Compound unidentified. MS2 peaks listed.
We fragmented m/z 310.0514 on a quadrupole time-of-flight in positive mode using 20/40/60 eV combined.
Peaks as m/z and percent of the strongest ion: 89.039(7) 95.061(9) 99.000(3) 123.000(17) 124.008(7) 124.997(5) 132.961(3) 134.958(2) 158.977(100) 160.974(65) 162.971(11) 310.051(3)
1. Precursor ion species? [M+H]+
2. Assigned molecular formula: C14H13Cl2N3O
3. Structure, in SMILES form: Cc1cnc(C(=O)N(C)Cc2ccc(Cl)c(Cl)c2)cn1
